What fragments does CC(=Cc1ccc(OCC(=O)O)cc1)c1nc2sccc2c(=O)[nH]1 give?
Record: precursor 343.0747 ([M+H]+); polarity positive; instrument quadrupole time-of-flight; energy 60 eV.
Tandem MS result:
96.9987 / 31; 107.0497 / 17 = C7H7O+; 115.0552 / 51 = C9H7+; 124.9938 / 59; 126.0017 / 50; 130.0654 / 23; 131.0497 / 19 = C9H7O+; 142.0668 / 32; 158.0611 / 34; 240.0359 / 32; 241.0430 / 24 = C13H9N2OS+; 255.0590 / 45 = C14H11N2OS+; 267.0589 / 19 = C15H11N2OS+; 268.0302 / 58 = C14H8N2O2S+; 269.0378 / 19 = C14H9N2O2S+; 283.0544 / 100 = C15H11N2O2S+
CCS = 188.0
